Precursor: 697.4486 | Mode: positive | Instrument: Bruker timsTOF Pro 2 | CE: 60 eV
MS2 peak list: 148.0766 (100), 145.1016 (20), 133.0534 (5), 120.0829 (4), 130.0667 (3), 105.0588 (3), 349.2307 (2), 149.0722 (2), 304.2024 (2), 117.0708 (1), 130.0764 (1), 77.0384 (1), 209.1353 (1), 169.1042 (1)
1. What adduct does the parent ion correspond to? [2M+H]+
2. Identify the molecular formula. C23H28N2O
3. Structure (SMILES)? Cc1ccccc1C1CC(N(C(=O)c2ccc(C(C)N)cc2)C2CC2)C1
4. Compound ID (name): 4-(1-aminoethyl)-N-cyclopropyl-N-[3-(2-methylphenyl)cyclobutyl]benzamide
